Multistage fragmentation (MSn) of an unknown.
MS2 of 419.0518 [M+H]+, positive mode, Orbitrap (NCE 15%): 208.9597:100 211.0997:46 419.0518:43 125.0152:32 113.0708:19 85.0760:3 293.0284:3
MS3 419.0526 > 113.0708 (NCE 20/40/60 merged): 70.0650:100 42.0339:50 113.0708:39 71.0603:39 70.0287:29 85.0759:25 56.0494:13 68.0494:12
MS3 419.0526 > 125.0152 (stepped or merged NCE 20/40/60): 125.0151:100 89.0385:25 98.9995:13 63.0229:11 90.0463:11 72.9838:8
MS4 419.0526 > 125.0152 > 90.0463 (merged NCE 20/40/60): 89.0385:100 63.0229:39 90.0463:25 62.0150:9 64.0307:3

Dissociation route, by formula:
C20H21BrClN2O+ -(C15H12BrCl)-> C5H9N2O+
C20H21BrClN2O+ -(C13H15BrN2O)-> C7H6Cl+ -(Cl)-> C7H6+
{"formula": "C20H20BrClN2O", "smiles": "O=C(C=Cc1ccc(Br)cc1)N1CCN(Cc2ccc(Cl)cc2)CC1"}
